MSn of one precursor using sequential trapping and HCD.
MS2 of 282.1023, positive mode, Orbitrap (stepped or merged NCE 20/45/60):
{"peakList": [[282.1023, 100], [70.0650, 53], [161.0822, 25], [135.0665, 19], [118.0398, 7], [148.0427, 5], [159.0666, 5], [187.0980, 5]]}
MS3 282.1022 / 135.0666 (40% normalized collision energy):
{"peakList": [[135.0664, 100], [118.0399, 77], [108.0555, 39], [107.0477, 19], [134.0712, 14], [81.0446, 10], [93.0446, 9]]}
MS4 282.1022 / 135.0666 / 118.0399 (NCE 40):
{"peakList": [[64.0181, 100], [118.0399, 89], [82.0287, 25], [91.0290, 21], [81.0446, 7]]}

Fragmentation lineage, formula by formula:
C11H16N5O2S+, minus C5H9NO2S gives C6H7N4+, minus H3N gives C6H4N3+
Adduct	[M+H]+
Formula	C11H15N5O2S
Smiles	CS(=O)(=O)NC1CC(Nc2ncnc3[nH]ccc23)C1
